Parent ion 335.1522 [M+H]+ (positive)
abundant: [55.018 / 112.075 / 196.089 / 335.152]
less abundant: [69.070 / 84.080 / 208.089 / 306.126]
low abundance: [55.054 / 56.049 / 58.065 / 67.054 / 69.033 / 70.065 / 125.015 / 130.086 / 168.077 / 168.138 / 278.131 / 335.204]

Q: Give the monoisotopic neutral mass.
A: 334.1448
Q: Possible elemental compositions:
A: C18H23ClN2O2 (+0.4 ppm), C11H23ClN8S (-1.7 ppm), C15H27Cl2F3 (+2.2 ppm), C13H24Cl2N6 (+2.9 ppm); 26 CHNOPSFCl formulas within 5 ppm
Q: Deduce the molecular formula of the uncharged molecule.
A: C18H23ClN2O2
Q: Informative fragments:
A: 84.080 = tetrahydropyridinium (piperidine type)
Q: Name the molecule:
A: 5-[4-(3-chlorophenyl)piperidine-1-carbonyl]-5-methylpiperidin-2-one
Q: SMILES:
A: c1(Cl)cccc(C2CCN(C(=O)C3(C)CCC(=O)NC3)CC2)c1
Q: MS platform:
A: Orbitrap ID-X
Q: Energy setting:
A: stepped or merged NCE 20/30/60
